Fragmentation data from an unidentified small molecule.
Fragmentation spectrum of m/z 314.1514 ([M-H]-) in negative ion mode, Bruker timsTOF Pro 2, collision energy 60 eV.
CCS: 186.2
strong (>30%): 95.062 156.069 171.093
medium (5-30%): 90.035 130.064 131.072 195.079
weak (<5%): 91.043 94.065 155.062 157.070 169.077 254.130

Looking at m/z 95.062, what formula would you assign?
C5H7N2-
Which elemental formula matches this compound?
C17H21N3O3
Which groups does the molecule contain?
amide, alcohol, benzene ring, pyrazole
Putative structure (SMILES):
Cc1cc(C)n(-c2ccc(C(=O)NCC3COCC3O)cc2)n1
